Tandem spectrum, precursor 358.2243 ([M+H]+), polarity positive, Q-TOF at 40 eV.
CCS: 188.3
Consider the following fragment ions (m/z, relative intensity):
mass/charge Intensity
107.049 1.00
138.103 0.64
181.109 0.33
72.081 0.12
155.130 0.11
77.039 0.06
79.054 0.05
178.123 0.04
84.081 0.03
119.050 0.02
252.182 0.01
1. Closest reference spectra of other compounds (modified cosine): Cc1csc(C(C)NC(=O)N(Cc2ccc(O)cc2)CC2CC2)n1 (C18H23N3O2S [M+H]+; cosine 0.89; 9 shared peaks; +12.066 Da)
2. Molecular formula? C19H27N5O2
3. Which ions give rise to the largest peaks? 181.109 C8H13N4O+; 138.103 C7H12N3+; 107.049 C7H7O+
4. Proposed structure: CC1(C)CN(C(=O)NCc2n[nH]c(C(C)(C)C)n2)Cc2ccccc2O1
